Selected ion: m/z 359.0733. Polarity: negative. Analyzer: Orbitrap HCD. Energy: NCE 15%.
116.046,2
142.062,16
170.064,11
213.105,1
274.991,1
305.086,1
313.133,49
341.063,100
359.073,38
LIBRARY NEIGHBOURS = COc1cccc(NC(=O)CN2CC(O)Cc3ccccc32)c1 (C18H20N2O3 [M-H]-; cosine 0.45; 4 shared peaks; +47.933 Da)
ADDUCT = [M-H]-
FORMULA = C14H19BCl2N2O4
PRECURSOR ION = C14H18BCl2N2O4-
CLASS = Benzoic acids and derivatives
NAME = Ixazomib
SMILES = CC(C)CC(NC(=O)CNC(=O)c1cc(Cl)ccc1Cl)B(O)O
